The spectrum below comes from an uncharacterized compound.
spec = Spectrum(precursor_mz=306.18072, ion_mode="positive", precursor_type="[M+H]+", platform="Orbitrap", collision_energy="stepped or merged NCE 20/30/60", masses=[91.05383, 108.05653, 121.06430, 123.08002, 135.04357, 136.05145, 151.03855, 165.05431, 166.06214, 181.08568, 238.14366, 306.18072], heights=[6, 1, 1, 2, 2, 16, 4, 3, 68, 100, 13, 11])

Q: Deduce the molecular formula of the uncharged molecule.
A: C16H23N3O3
Q: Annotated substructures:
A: methoxy, secondary amine, benzene ring, imidazole
Q: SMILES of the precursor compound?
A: COc1ccc(CNCCCn2ccnc2)c(OC)c1OC
